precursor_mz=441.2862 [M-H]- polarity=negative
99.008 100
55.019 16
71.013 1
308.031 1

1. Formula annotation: C24H42O7
2. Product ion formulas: 99.008 C4H3O3-, 55.019 C3H3O-
3. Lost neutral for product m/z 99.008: C20H38O4
4. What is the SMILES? C(=O)(O)CCC(=O)OCCC(C)CCC1(C)C(C)CCC2(C)C1CC(O)C(O)C2(C)O
5. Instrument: Orbitrap ID-X
6. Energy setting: NCE 60
